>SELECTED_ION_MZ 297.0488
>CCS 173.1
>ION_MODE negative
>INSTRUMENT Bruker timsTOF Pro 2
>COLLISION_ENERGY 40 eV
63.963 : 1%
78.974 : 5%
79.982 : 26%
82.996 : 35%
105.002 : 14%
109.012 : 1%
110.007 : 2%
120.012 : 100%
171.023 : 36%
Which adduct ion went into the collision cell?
[M-H]-
Elemental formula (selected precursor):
C11H13N4O2S2-
Precursor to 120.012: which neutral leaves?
C8H7N3S
From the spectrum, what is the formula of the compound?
C11H14N4O2S2
Top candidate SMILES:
O=S(=O)(NCc1cn(Cc2cccs2)nn1)C1CC1
